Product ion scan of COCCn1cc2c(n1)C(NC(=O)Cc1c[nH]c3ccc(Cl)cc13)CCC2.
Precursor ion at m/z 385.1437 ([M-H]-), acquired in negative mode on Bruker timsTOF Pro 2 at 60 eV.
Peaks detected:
#MZ	int %	Annotation
107.060	3	C6H7N2-
109.076	3	C6H9N2-
119.060	9	C7H7N2-
128.050	21	C9H6N-
134.072	9	C7H8N3-
136.087	2	C7H10N3-
150.011	43	C8H5ClN-
162.011	88	C9H5ClN-
164.028	100	C9H7ClN-
177.022	7	C9H6ClN2-
191.012	5
207.033	8	C10H8ClN2O-
353.119	6	C19H18ClN4O-
